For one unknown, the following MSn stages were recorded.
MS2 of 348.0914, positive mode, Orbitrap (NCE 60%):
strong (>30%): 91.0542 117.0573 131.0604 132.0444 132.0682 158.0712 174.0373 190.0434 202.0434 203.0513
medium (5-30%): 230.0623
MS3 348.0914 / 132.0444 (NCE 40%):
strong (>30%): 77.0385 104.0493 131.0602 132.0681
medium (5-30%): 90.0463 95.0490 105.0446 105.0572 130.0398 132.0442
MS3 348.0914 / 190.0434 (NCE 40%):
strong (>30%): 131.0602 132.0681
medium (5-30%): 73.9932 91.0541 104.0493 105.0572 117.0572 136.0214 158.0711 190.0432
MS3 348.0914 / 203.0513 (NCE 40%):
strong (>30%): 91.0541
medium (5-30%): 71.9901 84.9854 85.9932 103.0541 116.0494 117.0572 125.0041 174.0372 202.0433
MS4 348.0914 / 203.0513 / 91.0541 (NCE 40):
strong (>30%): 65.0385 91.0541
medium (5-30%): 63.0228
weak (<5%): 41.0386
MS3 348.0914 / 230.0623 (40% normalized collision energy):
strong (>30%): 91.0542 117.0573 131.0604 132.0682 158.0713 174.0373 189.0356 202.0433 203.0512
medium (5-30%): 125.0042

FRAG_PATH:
C18H14N5OS+, minus C10H8N4S gives C8H6NO+
- State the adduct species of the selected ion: [M+H]+
- Proposed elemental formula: C18H13N5OS
- Write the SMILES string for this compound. c1ccc(Cc2nnc3sc(Cc4noc5ccccc45)nn23)cc1
